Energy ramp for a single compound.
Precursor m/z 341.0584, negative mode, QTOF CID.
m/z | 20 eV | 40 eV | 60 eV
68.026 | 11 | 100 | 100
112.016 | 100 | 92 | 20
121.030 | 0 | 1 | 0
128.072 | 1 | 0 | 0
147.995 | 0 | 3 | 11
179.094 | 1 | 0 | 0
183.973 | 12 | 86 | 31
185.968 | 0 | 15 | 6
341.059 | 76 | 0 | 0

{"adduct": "[M-H]-", "fragments": "68.026 C2H2N3-", "formula": "C14H16Cl2N4O2", "smiles": "CC(C)C(O)CNC(=O)c1cnnn1-c1cccc(Cl)c1Cl"}
